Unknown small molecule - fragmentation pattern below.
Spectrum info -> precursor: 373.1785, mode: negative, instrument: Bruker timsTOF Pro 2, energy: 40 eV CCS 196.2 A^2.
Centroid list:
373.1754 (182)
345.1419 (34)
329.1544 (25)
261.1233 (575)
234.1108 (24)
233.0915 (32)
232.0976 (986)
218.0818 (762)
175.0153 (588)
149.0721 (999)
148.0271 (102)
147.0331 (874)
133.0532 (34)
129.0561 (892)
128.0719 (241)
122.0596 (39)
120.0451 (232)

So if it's [M-H]-, the molecule itself is 373.1785 + 1.0073 = 374.1858 Da.
Candidate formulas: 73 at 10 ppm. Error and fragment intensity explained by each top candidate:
C18H23FN6O2 -2.3 ppm, 99%
C11H28F2N8S2 +3.0 ppm, 86%
C20H26N2O5 +4.3 ppm, 99%
C18H28F2N2O2S +4.9 ppm, 99%
Fragment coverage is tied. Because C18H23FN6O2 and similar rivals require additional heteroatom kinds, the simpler C20H26N2O5 is chosen (+4.3 ppm; RDBE 9).
Going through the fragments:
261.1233 C14H17N2O3-, loss of C6H8O2
232.0976 C13H14NO3-, loss of C7H11NO2
218.0818 C12H12NO3-, loss of C8H13NO2
149.0721 C8H9N2O-, loss of C12H16O4
147.0331 C8H5NO2-, loss of C12H20NO3
129.0561 C6H9O3-, loss of C14H16N2O2
128.0719 C6H10NO2-, loss of C14H15NO3
122.0596 C7H8NO-, loss of C13H17NO4
120.0451 C7H6NO-, loss of C13H19NO4
Parts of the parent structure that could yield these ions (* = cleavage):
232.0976 *COc1c(*)cccc1NC(=O)C1CCOCC1
218.0818 *Oc1c(*)cccc1NC(=O)C1CCOCC1
149.0721 *Nc1cccc2c1OCCN2*
128.0719 *NC(=O)C1CCOCC1
Note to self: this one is O=C(Nc1cccc2c1OCCN2C(=O)C1CCOCC1)C1CCOCC1, C20H26N2O5.
